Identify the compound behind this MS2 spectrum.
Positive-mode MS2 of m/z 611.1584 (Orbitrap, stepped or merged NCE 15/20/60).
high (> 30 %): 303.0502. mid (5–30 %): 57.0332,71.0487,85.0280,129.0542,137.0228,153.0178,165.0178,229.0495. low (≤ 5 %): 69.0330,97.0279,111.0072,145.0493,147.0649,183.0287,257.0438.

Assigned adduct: [M+H]+. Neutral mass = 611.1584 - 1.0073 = 610.1511 Da.
Note: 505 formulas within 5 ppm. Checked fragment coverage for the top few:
C29H24F2N4O9 0.0 ppm, 100%
C25H20F6N8O4 -0.1 ppm, 100%
C28H32Cl2F4O6 -0.1 ppm, 100%
C25H29F3O14 +0.3 ppm, 100%
C27H30O16 -3.7 ppm, 100%
Tie-break: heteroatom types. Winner C27H30O16 (-3.7 ppm, RDBE 13); runner-up C25H29F3O14 needs more element kinds.
So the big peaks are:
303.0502 C15H11O7+, loss of C12H20O9
257.0438 C14H9O5+, loss of C13H22O11
165.0178 C8H5O4+, loss of C19H26O12
153.0178 C7H5O4+, loss of C20H26O12; flavonoid A-ring RDA ion (1,3A+)
137.0228 C7H5O3+, loss of C20H26O13
129.0542 C6H9O3+, loss of C21H22O13
85.0280 C4H5O2+, loss of C23H26O14
71.0487 C4H7O+, loss of C23H24O15
57.0332 C3H5O+, loss of C24H26O15
Spectrum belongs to RUTIN (C27H30O16); structure given as CC1OC(OCC2OC(Oc3c(-c4ccc(O)c(O)c4)oc4cc(O)cc(O)c4c3=O)C(O)C(O)C2O)C(O)C(O)C1O.
Predicted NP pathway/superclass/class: Shikimates and Phenylpropanoids; Flavonoids
